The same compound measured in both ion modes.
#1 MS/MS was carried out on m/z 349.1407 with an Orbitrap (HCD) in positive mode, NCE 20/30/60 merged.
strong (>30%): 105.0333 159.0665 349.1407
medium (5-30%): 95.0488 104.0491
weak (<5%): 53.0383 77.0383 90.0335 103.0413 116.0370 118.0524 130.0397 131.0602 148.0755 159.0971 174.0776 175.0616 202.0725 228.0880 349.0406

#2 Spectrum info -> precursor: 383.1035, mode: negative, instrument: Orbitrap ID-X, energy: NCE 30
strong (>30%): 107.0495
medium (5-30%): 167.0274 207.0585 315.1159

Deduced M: 348.1334 from 349.1407 as [M+H]+; 348.1341 from 383.1035 as [M+Cl]-.
1. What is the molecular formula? C18H16N6O2
2. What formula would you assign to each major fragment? from the [M+H]+ precursor, 174.0776 C8H8N5+, 105.0333 C7H5O+, 104.0491 C7H6N+
3. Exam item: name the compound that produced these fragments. N-{1-[3-(1-methyl-1H-1,2,3-benzotriazol-5-yl)-1,2,4-oxadiazol-5-yl]ethyl}benzamide
4. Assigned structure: CC(NC(=O)c1ccccc1)c1nc(-c2ccc3c(c2)nnn3C)no1
